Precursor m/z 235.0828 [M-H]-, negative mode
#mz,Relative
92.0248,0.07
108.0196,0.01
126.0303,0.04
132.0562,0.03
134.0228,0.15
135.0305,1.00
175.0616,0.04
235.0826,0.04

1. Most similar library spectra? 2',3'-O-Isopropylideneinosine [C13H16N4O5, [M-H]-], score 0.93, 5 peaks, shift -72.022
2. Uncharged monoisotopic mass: 236.0909
3. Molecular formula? C10H12N4O3
4. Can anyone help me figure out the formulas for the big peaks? 175.0616 C8H7N4O-; 135.0305 C5H3N4O-; 134.0228 C5H2N4O-
5. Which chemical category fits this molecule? Nucleosides, nucleotides, and analogues > Purine nucleosides > Purine 2,3-dideoxyribonucleosides
6. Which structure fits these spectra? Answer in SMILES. c1(=O)nc[nH]c2c1ncn2C1CCC(CO)O1
7. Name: didanosine
8. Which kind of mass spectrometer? Orbitrap ID-X
9. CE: NCE 45
